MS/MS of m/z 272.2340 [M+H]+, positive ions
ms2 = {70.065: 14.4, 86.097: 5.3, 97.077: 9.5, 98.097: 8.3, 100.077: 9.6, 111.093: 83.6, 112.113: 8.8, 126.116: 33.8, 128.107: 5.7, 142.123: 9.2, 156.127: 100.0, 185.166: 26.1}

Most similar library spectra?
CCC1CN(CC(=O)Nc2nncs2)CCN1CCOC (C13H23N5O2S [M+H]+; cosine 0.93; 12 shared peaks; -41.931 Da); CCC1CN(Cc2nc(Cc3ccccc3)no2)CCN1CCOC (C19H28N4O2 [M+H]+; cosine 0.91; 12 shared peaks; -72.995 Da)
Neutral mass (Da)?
271.2260
What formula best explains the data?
C14H29N3O2
Product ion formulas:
185.166 C10H21N2O+, 156.127 C8H16N2O+, 126.116 C7H14N2+, 111.093 C6H11N2+, 70.065 C4H8N+
Assigned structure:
CCC1CN(CCC(=O)N(C)C)CCN1CCOC
What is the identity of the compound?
3-[3-ethyl-4-(2-methoxyethyl)piperazin-1-yl]-N,N-dimethylpropanamide
Which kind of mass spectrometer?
Bruker timsTOF Pro 2
Collision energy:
40 eV
Collision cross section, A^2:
166.9
